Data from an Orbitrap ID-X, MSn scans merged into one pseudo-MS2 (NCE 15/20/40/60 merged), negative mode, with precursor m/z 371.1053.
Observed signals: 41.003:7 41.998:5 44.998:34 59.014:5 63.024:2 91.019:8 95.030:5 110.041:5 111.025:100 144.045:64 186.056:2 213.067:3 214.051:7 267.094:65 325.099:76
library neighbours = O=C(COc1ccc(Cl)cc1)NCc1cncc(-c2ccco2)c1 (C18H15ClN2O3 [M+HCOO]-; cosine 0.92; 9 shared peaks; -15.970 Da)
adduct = [M+HCOO]-
neutral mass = 326.1067
formula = C18H15FN2O3
fragments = 325.099 C18H14FN2O3-, 214.051 C12H8NO3-, 144.045 C9H6NO-, 111.025 C6H4FO-, 95.030 C6H4F-, 91.019 C6H3O-, 41.998 CNO-, 41.003 C2HO-
diagnostic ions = 41.998 = cyanate
smiles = c1ccc(-c2cc(CNC(=O)COc3ccc(F)cc3)ccn2)o1
